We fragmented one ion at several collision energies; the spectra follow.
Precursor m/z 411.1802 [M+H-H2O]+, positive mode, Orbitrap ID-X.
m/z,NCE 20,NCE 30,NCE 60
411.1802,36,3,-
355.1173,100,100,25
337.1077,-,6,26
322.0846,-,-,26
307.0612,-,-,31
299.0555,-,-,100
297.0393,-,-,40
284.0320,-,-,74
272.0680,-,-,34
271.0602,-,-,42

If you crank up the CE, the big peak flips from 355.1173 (C20H19O6+) to 299.0555 (C16H11O6+).
Assigned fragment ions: 355.1173 C20H19O6+, 337.1077 C20H17O5+, 322.0846 C19H14O5+, 307.0612 C18H11O5+, 299.0555 C16H11O6+, 297.0393 C16H9O6+, 284.0320 C15H8O6+, 272.0680 C15H12O5+. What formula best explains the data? C24H28O7. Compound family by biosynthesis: Shikimates and Phenylpropanoids > Xanthones. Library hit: Cratoxylone. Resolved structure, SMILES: COc1c(O)cc2oc3cc(O)c(CCC(C)(C)O)c(O)c3c(=O)c2c1CC=C(C)C.
